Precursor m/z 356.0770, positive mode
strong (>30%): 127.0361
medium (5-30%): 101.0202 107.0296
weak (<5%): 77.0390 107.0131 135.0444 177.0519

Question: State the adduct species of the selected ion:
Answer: [M+H]+
Question: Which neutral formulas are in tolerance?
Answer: C15H14FNO8 (-1.7 ppm), C16H15F2NO4S (+2.1 ppm), C11H22Cl2F2NO3P (+4.2 ppm), C12H14N5O6P (+4.4 ppm), C16H19Cl2N3S (+5.8 ppm); 112 CHNOPSFCl formulas within 10 ppm
Question: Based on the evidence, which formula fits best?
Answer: C16H15F2NO4S
Question: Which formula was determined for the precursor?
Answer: C16H16F2NO4S+
Question: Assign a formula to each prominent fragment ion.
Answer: 127.0361 C7H5F2+, 107.0296 C7H4F+, 107.0131 C6H3O2+
Question: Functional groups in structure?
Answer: sulfonamide, benzene ring, aryl fluoride
Question: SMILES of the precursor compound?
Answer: CN(Cc1ccc(F)c(F)c1)S(=O)(=O)c1ccc2c(c1)OCCO2
Question: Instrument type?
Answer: Bruker timsTOF Pro 2
Question: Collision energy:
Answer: 60 eV
Question: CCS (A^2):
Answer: 175.3
